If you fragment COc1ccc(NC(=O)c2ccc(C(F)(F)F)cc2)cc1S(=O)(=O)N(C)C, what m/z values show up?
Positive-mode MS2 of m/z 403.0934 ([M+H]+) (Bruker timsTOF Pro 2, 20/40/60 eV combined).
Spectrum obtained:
- high, above 30% of base peak: 403.094 [C17H18F3N2O4S+] 173.022 [C8H4F3O+] 145.027 [C7H4F3+]
- mid, 5-30%: 294.074 [C15H11F3NO2+] 264.064 [C14H9F3NO+]
- low, below 5%: 383.087 [C17H17F2N2O4S+] 358.035 [C15H11F3NO4S+] 266.078 [C14H11F3NO+]
Ion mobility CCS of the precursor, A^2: 195.2
